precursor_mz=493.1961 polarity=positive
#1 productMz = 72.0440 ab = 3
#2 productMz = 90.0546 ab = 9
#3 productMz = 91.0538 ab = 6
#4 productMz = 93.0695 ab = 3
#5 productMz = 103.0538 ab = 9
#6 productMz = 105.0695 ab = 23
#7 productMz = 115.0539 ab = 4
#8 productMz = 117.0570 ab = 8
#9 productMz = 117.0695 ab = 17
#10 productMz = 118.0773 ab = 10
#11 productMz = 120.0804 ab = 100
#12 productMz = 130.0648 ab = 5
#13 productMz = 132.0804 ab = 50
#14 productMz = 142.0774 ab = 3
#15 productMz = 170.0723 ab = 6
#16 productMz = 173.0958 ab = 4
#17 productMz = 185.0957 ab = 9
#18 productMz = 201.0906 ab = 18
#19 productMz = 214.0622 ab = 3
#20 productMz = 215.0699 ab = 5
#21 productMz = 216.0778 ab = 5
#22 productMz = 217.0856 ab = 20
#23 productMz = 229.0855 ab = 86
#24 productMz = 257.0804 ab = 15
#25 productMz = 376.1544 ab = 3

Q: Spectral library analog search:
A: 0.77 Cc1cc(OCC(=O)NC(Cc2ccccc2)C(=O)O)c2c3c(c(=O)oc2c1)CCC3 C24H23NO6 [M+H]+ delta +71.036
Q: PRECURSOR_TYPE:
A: [M+H]+
Q: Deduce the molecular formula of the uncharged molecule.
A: C27H28N2O7
Q: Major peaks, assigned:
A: 229.0855 C14H13O3+; 217.0856 C13H13O3+; 132.0804 C9H10N+; 120.0804 C8H10N+; 105.0695 C8H9+
Q: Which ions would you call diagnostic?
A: 120.0804 = phenylalanine immonium
Q: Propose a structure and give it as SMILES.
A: C1CCc2c1c1c(OCC(=O)NC(Cc3ccccc3)C(=O)NCCC(=O)O)cc(C)cc1oc2=O
Q: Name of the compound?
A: EiM07-17368
Q: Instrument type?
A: Orbitrap ID-X
Q: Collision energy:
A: NCE 60%
